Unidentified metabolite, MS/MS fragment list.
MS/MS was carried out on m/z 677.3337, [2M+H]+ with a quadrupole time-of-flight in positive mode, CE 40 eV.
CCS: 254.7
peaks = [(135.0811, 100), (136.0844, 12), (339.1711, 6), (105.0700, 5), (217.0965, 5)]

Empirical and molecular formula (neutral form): C20H22N2O3. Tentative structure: COc1ccc(C)cc1CN(C)C(=O)CC1C(=O)Nc2ccccc21.
